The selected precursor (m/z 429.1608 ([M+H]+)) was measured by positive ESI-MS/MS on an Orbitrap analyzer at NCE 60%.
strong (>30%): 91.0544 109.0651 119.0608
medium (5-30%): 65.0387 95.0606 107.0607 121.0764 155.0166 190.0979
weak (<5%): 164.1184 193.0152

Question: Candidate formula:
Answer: C21H24N4O4S
Question: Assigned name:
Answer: 1-(4-METHYLBENZENESULFONYL)-5-[4-(PYRIDIN-2-YL)PIPERAZINE-1-CARBONYL]PYRROLIDIN-2-ONE
Question: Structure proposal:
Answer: Cc1ccc(S(=O)(=O)N2C(=O)CCC2C(=O)N2CCN(c3ccccn3)CC2)cc1
